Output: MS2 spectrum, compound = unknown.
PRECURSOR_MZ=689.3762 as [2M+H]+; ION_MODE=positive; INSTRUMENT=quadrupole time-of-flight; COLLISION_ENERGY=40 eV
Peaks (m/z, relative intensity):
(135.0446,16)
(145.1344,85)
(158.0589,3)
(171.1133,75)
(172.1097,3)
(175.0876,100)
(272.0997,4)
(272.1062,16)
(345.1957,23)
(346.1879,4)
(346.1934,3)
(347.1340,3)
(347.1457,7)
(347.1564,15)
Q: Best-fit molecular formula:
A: C18H24N4O3
Q: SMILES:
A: CCC(C)NC(=O)CCNC(=O)NCc1cc(-c2ccccc2)no1
